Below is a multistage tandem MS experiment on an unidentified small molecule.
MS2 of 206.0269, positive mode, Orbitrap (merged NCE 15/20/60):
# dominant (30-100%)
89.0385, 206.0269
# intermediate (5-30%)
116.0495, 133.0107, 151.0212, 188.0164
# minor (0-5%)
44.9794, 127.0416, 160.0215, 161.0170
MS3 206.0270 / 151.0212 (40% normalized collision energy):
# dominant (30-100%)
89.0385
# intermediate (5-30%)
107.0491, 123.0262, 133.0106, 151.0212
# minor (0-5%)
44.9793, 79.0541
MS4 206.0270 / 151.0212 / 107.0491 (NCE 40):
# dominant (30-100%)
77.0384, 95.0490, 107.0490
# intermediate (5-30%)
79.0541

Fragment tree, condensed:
C10H8NO2S+, minus C2HNO gives C8H7OS+, minus CS gives C7H7O+
Question: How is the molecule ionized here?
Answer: [M+H]+
Question: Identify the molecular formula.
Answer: C10H7NO2S
Question: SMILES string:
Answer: O=C(O)c1ncsc1-c1ccccc1
